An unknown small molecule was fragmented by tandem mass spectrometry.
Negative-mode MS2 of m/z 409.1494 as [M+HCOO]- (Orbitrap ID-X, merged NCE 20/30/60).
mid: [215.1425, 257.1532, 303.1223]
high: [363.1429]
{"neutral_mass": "364.1522", "precursor_ion": "C20H25O9-", "fragments": "363.1429 C19H23O7-, 303.1223 C17H19O5-, 257.1532 C17H21O2-, 215.1425 C15H19O-", "neutral_losses": "CH2O2 (formic acid from the adduct) to 363.1429", "formula": "C19H24O7", "rdbe": "8", "class": "Prenol lipids / Diterpenoids", "groups": "carboxylic acid; lactone; alcohol", "smiles": "C=C1CC23CC1CCC2C12OC(=O)C(C)(C(O)C(O)C1O)C2C3C(=O)O", "name": "Gibberellin A79"}
